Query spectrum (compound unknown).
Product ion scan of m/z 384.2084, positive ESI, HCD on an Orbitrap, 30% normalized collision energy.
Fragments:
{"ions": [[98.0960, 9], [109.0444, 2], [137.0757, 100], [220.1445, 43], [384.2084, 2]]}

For [M+H]+ the neutral molecule weighs 384.2084 - 1.0073 = 383.2011.
28 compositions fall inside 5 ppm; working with C22H26FN3O2 (+0.6 ppm; RDBE 11).
Interpreting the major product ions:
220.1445 C12H18N3O+, loss of C10H9FO
137.0757 C9H10F+, loss of C13H17N3O2
98.0960 C6H12N+, loss of C16H15FN2O2
Verdict: C(=O)(NCC1CCN(C(=O)C(C)(C)c2ccc(F)cc2)CC1)c1ccccn1 (formula C22H26FN3O2).
